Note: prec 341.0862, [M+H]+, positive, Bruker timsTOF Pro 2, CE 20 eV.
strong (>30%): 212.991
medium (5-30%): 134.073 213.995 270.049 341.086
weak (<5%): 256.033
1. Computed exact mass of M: 340.0786
2. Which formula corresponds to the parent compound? C15H21BrN2O2
3. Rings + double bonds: 6
4. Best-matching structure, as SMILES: CCOc1ccc(Br)cc1CN(C(=O)C(C)N)C1CC1
